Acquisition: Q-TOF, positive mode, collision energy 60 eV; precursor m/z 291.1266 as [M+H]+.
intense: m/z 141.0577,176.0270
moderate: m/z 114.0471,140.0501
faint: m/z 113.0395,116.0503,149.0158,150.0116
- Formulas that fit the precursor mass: C16H19ClN2O (+2.5 ppm), C6H20ClFN8S (-3.8 ppm), C19H15FN2 (-9.0 ppm); 30 CHNOPSFCl formulas within 10 ppm
- What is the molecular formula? C16H19ClN2O
- Exercise: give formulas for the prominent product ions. 176.0270 C10H7ClN+; 141.0577 C10H7N+; 140.0501 C10H6N+
- Known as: {1-[(6-chloroquinolin-8-yl)methyl]piperidin-4-yl}methanol
- SMILES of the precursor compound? c1(Cl)cc(CN2CCC(CO)CC2)c2ncccc2c1
